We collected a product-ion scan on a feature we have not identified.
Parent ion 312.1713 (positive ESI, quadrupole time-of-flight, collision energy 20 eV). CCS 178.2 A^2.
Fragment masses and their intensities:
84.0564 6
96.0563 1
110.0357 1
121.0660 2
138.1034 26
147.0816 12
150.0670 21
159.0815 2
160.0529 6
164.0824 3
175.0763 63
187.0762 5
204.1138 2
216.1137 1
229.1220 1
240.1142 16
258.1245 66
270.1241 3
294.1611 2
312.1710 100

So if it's [M+H]+, the molecule itself is 312.1713 - 1.0073 = 311.1640 Da.
26 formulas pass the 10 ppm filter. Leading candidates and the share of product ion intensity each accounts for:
C18H21N3O2 +2.1 ppm, 100%
C16H26NO3P -3.2 ppm, 98%
C13H22ClN7 +4.8 ppm, 96%
Candidate C18H21N3O2 preferred (+2.1 ppm, RDBE 10); candidates such as C16H26NO3P achieve the same coverage only with more heteroatom kinds.
Key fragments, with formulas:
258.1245 C14H16N3O2+, loss of C4H6
240.1142 C14H14N3O+, loss of C4H8O
175.0763 C11H11O2+, loss of C7H11N3
160.0529 C8H6N3O+, loss of C10H16O
150.0670 C7H8N3O+, loss of C11H14O
147.0816 C10H11O+, loss of C8H11N3O
138.1034 C7H12N3+, loss of C11H10O2
Cleaved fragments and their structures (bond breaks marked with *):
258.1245 *n1nccc1NC(=O)C1CC1c1ccccc1OC
175.0763 *C(=O)C1CC1c1ccccc1OC
150.0670 *C1CC1C(=O)Nc1ccnn1*
147.0816 *C1CC1c1ccccc1OC
Annotated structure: rac-(1R,2R)-N-(1-cyclobutyl-1H-pyrazol-5-yl)-2-(2-methoxyphenyl)cyclopropane-1-carboxamide (C18H21N3O2), COc1ccccc1C1CC1C(=O)Nc1ccnn1C1CCC1
